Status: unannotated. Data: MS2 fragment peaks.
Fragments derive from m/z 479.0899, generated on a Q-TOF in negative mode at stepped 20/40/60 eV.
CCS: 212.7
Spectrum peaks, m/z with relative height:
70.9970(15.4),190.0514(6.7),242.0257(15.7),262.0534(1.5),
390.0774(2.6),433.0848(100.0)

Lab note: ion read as [M+HCOO]-, so M = 479.0899 - 44.9982 = 434.0917 Da.
309 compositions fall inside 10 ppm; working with C21H17F3N2O3S (+1.1 ppm; RDBE 13).
Working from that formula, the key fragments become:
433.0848 C21H16F3N2O3S-, loss of formic acid from the adduct (CH2O2)
242.0257 C11H7F3NS-, loss of C11H11NO5
190.0514 C10H8NO3-, loss of C12H10F3NO2S
Product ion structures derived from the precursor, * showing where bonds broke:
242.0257 *Cc1csc(-c2ccc(C(F)(F)F)cc2)n1
190.0514 *C(=O)NCc1ccc(C(=O)OC)cc1
The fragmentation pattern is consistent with COC(=O)c1ccc(CNC(=O)Cc2csc(-c3ccc(C(F)(F)F)cc3)n2)cc1, formula C21H17F3N2O3S.
